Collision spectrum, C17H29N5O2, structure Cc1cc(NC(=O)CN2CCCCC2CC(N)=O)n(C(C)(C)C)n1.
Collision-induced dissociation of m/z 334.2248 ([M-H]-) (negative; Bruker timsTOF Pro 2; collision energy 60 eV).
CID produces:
peak_mz = np.array([96.0575, 122.0357, 219.1258])
intensity = np.array([100, 39, 13])
CCS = 188.9
